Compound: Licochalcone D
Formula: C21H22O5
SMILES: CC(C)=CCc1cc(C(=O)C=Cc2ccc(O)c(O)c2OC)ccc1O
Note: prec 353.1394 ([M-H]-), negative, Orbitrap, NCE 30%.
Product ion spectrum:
150.032	100 [C8H6O3-],
176.011	4 [C9H4O4-],
177.019	13 [C9H5O4-],
188.084	3 [C12H12O2-],
191.035	5 [C10H7O4-],
269.045	3 [C15H9O5-],
295.060	4,
321.112	5 [C20H17O4-],
338.115	43 [C20H18O5-],
353.138	27 [C21H21O5-]
